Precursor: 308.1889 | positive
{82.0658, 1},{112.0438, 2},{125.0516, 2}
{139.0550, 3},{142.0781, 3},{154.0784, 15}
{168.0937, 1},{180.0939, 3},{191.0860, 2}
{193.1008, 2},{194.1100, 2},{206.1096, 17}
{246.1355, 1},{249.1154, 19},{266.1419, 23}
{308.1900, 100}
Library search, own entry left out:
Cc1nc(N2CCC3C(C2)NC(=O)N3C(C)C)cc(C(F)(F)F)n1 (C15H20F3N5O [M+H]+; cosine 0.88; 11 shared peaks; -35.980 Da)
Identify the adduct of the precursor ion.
[M+H]+
Which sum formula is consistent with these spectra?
C15H22FN5O
Annotate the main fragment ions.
266.1419 C12H17FN5O+, 249.1154 C12H14FN4O+, 206.1096 C11H13FN3+, 154.0784 C7H9FN3+, 142.0781 C6H9FN3+
Detected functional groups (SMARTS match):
urea, piperidine, pyrimidine, aryl fluoride
Canonical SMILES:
CCc1ncnc(N2CCC3C(C2)NC(=O)N3C(C)C)c1F
Which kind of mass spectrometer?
Bruker timsTOF Pro 2
Which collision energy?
stepped 20/40/60 eV
CCS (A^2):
165.6
